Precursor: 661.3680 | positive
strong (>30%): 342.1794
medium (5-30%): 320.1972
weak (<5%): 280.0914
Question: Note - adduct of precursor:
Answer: [2M+Na]+
Question: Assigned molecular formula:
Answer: C17H25N3O3
Question: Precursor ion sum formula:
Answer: C34H50N6NaO6+
Question: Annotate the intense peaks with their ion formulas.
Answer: 342.1794 C17H25N3NaO3+
Question: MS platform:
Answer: Bruker timsTOF Pro 2
Question: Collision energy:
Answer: 40 eV
Question: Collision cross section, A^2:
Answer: 241.8
